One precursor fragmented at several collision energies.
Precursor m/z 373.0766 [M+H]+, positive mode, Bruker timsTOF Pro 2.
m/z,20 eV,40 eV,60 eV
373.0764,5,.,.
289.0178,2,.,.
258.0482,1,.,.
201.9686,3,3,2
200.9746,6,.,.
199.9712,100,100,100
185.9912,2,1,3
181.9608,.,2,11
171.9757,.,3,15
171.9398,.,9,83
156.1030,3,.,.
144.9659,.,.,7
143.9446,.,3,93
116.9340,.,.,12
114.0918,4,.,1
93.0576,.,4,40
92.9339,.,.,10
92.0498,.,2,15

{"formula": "C15H21BrN2O4", "smiles": "O=C(O)CCN(C(=O)c1cc(Br)cn1CC)C1CCOCC1"}
